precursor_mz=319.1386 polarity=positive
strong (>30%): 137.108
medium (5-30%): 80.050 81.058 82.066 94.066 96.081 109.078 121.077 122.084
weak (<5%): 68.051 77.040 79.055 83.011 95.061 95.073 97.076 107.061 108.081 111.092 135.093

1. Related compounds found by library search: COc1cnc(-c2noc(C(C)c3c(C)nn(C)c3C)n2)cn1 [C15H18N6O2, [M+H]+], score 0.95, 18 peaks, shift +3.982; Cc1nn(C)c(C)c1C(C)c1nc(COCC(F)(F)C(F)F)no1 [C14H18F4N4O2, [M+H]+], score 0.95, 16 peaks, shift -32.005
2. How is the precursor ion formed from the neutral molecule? [M+H]+
3. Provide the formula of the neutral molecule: C13H17F3N4O2
4. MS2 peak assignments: 137.108 C8H13N2+, 122.084 C7H10N2+, 94.066 C6H8N+
5. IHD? 6
6. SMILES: Cc1nn(C)c(C)c1C(C)c1nc(COCC(F)(F)F)no1
7. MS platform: Bruker timsTOF Pro 2
8. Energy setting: 60 eV
9. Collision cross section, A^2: 167.7
